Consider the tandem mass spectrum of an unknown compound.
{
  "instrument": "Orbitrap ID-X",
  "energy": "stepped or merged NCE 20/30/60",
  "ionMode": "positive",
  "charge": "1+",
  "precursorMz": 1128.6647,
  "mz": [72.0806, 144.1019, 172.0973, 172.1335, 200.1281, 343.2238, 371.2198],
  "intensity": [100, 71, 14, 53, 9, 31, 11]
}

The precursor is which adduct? [M+NH4]+
Formula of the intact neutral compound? C54H90N6O18
Translate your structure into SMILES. CC1OC(=O)C(C(C)C)NC(=O)C(C(C)C)OC(=O)C(C(C)C)NC(=O)C(C)OC(=O)C(C(C)C)NC(=O)C(C(C)C)OC(=O)C(C(C)C)NC(=O)C(C)OC(=O)C(C(C)C)NC(=O)C(C(C)C)OC(=O)C(C(C)C)NC1=O
Give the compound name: valinomycin
